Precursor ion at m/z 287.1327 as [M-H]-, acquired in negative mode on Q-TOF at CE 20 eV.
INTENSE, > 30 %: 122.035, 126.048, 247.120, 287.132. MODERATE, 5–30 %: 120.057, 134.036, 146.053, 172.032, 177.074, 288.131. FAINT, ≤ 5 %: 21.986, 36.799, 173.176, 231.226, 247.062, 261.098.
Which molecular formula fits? C12H18F2N4O2
What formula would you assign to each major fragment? 247.120 C12H15N4O2-; 146.053 C5H6F2N3-; 134.036 C6H4N3O-; 122.035 C5H4N3O-
Report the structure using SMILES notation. CN(CC(O)C1CC1)C(=O)Nc1cnn(C)c1C(F)F
